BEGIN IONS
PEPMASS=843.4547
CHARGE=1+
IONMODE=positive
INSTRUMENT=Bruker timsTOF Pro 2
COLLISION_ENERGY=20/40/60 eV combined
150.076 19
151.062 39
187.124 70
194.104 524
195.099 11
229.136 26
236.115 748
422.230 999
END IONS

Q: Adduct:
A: [2M+H]+
Q: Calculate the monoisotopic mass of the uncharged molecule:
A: 421.2226
Q: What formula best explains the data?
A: C22H27N7O2
Q: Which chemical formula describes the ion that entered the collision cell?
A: C44H55N14O4+
Q: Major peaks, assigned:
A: 422.230 C22H28N7O2+, 236.115 C10H14N5O2+, 194.104 C8H12N5O+
Q: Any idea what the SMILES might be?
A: Cc1nn(Cc2ccccc2)c(C)c1C1COCCN1C(=O)c1nc2n(n1)CCCN2
